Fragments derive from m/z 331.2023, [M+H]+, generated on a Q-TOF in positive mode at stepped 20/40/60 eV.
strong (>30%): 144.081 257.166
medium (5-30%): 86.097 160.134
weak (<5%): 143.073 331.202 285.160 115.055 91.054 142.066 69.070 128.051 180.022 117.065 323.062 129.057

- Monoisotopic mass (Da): 330.1943
- Which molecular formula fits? C19H26N2O3
- double_bond_equivalents: 8
- Substructures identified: ester, amide, benzene ring, indole
- Common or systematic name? ethyl (2S)-3,3-dimethyl-2-[2-(4-methyl-1H-indol-3-yl)acetamido]butanoate
- SMILES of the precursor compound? CCOC(=O)C(NC(=O)Cc1c[nH]c2cccc(C)c12)C(C)(C)C
